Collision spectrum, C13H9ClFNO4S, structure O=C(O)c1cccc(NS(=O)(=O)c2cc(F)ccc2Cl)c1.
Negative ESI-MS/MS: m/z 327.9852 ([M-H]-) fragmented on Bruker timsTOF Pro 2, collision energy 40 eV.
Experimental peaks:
mz = [90.035, 91.043, 92.051, 128.991, 136.040, 144.986, 164.050, 184.057, 192.953, 207.963, 220.033, 236.028, 264.024, 283.997, 327.985];
intensity = [4, 12, 61, 20, 64, 8, 40, 100, 19, 5, 11, 4, 4, 3, 8];
label = ["C6H4N-", "C6H5N-", "C6H6N-", "C6H3ClF-", "C7H6NO2-", "", "", "", "C6H3ClFO2S-", "", "", "", "", "C12H8ClFNO2S-", "C13H8ClFNO4S-"]
